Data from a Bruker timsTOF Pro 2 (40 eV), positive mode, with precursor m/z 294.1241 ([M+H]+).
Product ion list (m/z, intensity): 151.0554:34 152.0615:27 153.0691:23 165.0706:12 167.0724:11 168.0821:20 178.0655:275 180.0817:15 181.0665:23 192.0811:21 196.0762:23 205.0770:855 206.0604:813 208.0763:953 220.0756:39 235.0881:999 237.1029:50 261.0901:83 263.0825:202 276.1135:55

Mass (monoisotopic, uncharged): 293.1164
Can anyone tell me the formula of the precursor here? C17H16N3O2+
Which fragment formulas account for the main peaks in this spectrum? 263.0825 C16H11N2O2+, 261.0901 C16H11N3O+, 235.0881 C15H11N2O+, 206.0604 C14H8NO+, 205.0770 C14H9N2+
What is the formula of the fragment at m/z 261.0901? C16H11N3O+
Mass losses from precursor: CH5N (methylamine) to 263.0825
Provide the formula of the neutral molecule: C17H15N3O2
Index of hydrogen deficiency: 12
Annotated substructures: amide; benzene ring; pyrimidine
Assigned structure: CNC(=O)Cc1nc2ccc(-c3ccccc3)cc2c(=O)[nH]1
What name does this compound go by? N-methyl-2-(4-oxo-6-phenyl-3,4-dihydroquinazolin-2-yl)acetamide
